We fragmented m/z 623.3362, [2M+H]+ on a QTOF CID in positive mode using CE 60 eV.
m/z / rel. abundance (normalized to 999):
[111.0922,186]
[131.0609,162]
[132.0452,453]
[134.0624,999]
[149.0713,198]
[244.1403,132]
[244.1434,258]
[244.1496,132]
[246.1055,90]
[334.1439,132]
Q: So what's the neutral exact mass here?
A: 311.1634
Q: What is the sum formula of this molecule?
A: C18H21N3O2
Q: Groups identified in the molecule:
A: amide; benzene ring
Q: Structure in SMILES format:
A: CN(C(=O)C1CC1)c1ccccc1-c1nc(C2CCCC2)no1
